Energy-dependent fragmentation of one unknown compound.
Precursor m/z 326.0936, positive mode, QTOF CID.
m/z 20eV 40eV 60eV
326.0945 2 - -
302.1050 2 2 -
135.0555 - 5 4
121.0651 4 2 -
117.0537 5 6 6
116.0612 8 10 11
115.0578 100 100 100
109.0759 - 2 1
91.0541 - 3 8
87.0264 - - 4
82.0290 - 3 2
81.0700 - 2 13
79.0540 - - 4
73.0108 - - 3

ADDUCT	[M+Na]+
FORMULA	C15H17N3O2S
SMILES	O=C(OCC1CCSCC1)c1cccc(-n2cccn2)n1
